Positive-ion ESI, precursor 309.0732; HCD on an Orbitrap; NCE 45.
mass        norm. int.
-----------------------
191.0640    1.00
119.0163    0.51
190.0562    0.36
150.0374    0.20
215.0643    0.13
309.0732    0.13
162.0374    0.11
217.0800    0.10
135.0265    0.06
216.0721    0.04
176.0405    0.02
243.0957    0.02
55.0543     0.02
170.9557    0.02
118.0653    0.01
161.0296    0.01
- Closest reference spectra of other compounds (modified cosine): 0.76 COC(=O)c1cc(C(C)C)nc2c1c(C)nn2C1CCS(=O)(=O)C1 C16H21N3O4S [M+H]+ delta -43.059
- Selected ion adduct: [M+H]+
- Possible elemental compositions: C10H13FN2O8 (+1.1 ppm), C14H16N2O2S2 (+2.0 ppm), C19H10F2O2 (+3.4 ppm), C10H17Cl2F3N2O (-3.5 ppm), C11H15ClF2N4S (-4.8 ppm); 42 CHNOPSFCl formulas within 5 ppm
- Molecular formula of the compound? C14H16N2O2S2
- Identify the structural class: Organonitrogen compounds / Amines
- Name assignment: 3-[methyl(4-phenyl(1,3-thiazol-2-yl))amino]thiolane-1,1-dione
- Predicted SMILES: CN(c1nc(-c2ccccc2)cs1)C1CCS(=O)(=O)C1
